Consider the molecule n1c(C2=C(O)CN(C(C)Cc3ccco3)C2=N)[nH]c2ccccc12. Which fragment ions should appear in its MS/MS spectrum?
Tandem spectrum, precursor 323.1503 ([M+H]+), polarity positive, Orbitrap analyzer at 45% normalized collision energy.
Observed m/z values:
30-100%: 81.0332 81.0696 109.0645 158.0710 189.0657 215.0926 227.0925 241.1083. 5-30%: 70.0285 79.0539 84.0443 174.0419 184.0502 198.0659 305.1397 323.1500.
